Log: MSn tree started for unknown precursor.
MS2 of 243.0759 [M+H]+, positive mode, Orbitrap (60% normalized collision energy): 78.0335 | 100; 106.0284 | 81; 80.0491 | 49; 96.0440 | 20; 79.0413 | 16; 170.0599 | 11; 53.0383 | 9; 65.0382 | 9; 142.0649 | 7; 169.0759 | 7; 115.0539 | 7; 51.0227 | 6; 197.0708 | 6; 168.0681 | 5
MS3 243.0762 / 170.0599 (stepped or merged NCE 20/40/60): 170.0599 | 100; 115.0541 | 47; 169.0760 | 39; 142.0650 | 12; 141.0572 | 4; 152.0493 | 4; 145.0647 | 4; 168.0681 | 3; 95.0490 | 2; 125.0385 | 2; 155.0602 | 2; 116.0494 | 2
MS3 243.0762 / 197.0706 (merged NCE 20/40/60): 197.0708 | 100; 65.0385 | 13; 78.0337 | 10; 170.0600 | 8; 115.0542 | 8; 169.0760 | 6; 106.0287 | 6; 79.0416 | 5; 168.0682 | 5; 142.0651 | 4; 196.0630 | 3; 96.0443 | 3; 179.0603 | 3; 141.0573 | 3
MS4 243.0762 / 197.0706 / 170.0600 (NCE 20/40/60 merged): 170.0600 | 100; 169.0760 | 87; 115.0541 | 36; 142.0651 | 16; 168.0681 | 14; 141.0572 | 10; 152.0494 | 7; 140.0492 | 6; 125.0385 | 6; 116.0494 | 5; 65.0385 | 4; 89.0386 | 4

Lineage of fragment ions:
C13H11N2O3+, minus CH2O2 gives C12H9N2O+, minus CHN gives C11H8NO+
1. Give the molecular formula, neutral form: C13H10N2O3
2. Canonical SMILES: O=C(O)c1cccc(NC(=O)c2cccnc2)c1
